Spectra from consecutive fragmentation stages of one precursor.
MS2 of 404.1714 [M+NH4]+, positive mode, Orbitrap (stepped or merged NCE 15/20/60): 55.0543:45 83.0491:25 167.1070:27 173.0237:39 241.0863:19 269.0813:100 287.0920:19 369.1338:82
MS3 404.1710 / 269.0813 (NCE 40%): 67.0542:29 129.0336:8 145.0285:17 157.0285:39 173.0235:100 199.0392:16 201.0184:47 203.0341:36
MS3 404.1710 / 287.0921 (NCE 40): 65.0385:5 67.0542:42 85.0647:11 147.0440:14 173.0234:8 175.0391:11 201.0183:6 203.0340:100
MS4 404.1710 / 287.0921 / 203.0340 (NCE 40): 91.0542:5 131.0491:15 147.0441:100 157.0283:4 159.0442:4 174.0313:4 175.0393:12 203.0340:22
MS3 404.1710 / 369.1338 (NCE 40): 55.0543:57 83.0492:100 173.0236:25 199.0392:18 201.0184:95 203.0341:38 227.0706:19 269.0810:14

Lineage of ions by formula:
C21H26NO7+, minus C5H13NO3 gives C16H13O4+
C21H26NO7+, minus C5H11NO2 gives C16H15O5+, minus C5H8O gives C11H7O4+
C21H26NO7+, minus H5NO gives C21H21O6+
Question: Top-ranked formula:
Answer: C21H22O7
Question: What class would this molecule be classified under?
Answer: Phenylpropanoids and polyketides > Coumarins and derivatives > Furanocoumarins
Question: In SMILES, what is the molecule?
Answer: CC=C(C)C(=O)OC(C)(C)C(O)COc1c2occc2cc2ccc(=O)oc12
